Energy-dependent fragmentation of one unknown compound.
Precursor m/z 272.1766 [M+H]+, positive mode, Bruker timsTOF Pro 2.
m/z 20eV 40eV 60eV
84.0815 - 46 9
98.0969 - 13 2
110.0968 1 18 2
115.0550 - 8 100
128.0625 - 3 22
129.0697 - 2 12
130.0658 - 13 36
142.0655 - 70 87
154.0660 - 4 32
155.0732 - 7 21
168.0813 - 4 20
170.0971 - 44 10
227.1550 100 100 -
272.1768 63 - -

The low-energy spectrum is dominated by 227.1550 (C15H19N2+), the high-energy spectrum by 115.0550 (C9H7+).
Can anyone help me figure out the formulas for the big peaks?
227.1550 C15H19N2+; 170.0971 C12H12N+; 168.0813 C12H10N+; 155.0732 C11H9N+; 154.0660 C11H8N+; 142.0655 C10H8N+; 130.0658 C9H8N+; 129.0697 C10H9+
Candidate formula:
C16H21N3O
Write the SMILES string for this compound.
CC(C(N)=O)N1CCC(c2c[nH]c3ccccc23)CC1
